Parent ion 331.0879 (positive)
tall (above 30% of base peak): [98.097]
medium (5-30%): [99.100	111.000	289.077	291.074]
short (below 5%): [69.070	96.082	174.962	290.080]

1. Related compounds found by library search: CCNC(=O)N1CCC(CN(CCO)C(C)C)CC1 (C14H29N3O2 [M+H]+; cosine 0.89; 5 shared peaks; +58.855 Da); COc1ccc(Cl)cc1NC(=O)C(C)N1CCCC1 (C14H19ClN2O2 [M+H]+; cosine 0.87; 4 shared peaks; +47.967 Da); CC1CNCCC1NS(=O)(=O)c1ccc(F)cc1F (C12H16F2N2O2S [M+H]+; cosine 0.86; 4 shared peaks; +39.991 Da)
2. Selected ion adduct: [M+H]+
3. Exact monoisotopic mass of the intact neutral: 330.0805
4. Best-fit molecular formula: C14H19ClN2O3S
5. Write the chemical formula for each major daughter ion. 289.077 C12H18ClN2O2S+, 174.962 C6H4ClO2S+, 98.097 C6H12N+
6. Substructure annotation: amide; sulfonamide; benzene ring; piperidine; aryl chloride
7. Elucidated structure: C1(CNS(=O)(=O)c2cccc(Cl)c2)CCN(C(C)=O)CC1
8. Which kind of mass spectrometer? Bruker timsTOF Pro 2
9. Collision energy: 40 eV
10. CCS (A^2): 174.2
